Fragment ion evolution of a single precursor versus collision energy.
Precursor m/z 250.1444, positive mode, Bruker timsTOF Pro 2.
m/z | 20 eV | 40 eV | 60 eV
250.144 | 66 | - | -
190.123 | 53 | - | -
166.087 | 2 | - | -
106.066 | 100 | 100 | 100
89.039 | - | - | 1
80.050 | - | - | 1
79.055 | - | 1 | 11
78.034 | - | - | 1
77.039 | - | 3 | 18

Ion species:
[M+H]+
MS2 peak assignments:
190.123 C12H16NO+, 106.066 C7H8N+, 79.055 C6H7+, 77.039 C6H5+
Identify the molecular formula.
C14H19NO3
Identify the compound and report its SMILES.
COC(=O)Cc1ccc(NC(=O)CC(C)C)cc1
